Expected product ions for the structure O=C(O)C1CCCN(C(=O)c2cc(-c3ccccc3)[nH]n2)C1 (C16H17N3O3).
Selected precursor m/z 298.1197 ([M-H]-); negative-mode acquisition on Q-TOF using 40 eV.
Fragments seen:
```text
102.0350 = 29 <C7H4N->
143.0616 = 1000 <C9H7N2->
168.0568 = 70 <C10H6N3->
186.0669 = 91 <C10H8N3O->
208.0875 = 24 <C13H10N3->
254.1293 = 323 <C15H16N3O->
```
Collision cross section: 174.0
